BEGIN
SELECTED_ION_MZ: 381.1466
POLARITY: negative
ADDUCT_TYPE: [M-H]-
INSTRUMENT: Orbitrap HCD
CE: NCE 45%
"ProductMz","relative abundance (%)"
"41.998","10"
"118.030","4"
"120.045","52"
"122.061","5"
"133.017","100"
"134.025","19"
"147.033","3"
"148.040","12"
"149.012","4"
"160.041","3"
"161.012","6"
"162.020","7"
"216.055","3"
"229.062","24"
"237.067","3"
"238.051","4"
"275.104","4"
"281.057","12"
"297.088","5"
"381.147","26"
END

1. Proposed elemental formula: C21H22N2O5
2. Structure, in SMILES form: COc1ccccc1CN(CC1CCCO1)C(=O)c1cccc2[nH]c(=O)oc12
